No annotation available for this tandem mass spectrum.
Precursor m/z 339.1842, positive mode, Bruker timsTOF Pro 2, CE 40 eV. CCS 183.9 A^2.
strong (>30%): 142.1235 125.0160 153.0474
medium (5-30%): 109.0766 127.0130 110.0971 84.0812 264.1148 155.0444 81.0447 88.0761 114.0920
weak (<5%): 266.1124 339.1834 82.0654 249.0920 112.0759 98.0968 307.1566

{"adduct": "[M+H]+", "fragments": "264.1148 C15H19ClNO+, 153.0474 C9H10Cl+, 142.1235 C8H16NO+, 125.0160 C7H6Cl+, 110.0971 C7H12N+, 109.0766 C6H9N2+, 88.0761 C4H10NO+, 84.0812 C5H10N+", "formula": "C18H27ClN2O2", "groups": "amide, methoxy, tertiary amine, benzene ring, piperidine, aryl chloride", "name": "2-(2-chlorophenyl)-N-[1-(2-methoxyethyl)piperidin-3-yl]-2-methylpropanamide", "smiles": "COCCN1CCCC(NC(=O)C(C)(C)c2ccccc2Cl)C1"}
